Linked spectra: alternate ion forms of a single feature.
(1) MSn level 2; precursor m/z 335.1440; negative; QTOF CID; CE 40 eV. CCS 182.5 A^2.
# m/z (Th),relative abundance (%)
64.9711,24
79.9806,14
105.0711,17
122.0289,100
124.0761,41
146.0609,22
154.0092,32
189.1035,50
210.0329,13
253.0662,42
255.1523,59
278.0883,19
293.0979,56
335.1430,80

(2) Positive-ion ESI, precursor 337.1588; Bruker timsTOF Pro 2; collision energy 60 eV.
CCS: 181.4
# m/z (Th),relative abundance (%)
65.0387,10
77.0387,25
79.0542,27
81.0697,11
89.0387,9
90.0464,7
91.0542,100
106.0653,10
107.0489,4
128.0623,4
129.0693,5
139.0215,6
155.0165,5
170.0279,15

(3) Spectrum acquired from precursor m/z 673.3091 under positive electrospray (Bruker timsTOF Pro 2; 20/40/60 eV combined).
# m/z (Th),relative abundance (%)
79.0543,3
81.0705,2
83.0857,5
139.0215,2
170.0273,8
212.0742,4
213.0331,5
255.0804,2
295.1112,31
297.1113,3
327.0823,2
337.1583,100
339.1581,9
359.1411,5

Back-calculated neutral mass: 336.1513 from 335.1440 as [M-H]-; 336.1515 from 337.1588 as [M+H]+; 336.1509 from 673.3091 as [2M+H]+.
1. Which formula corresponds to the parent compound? C17H24N2O3S
2. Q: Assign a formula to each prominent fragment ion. from the [M+H]+ precursor, 170.0279 C7H8NO2S+, 91.0542 C7H7+, 81.0697 C6H9+, 79.0542 C6H7+, 77.0387 C6H5+
3. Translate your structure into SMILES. CC(C)NS(=O)(=O)c1cccc(CNC(=O)CC2C=CCC2)c1
